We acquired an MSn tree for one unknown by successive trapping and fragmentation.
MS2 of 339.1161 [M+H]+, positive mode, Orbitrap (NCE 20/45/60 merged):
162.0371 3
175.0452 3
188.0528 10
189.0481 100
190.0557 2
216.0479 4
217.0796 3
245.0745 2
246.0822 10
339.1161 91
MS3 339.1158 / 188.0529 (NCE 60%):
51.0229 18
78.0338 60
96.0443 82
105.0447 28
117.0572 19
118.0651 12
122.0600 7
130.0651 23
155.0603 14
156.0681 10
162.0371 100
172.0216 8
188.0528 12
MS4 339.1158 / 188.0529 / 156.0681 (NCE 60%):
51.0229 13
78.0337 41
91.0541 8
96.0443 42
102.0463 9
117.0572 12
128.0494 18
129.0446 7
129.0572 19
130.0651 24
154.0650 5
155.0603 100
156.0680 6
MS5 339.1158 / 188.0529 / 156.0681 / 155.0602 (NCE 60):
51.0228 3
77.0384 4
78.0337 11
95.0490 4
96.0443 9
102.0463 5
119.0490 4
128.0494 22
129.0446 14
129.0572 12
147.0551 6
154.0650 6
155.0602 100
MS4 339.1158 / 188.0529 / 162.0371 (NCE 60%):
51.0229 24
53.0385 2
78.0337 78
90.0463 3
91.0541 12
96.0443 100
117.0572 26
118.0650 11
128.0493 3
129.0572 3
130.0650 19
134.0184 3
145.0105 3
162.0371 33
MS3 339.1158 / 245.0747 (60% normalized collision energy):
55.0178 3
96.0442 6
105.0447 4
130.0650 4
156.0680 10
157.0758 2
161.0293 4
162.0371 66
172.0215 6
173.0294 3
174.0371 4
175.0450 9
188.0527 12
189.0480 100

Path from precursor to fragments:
C19H19N2O2S+, minus C6H6O gives C13H13N2OS+
FORMULA	C19H18N2O2S
SMILES	CC(Oc1ccccc1)C(=O)NCc1ccnc(-c2ccsc2)c1
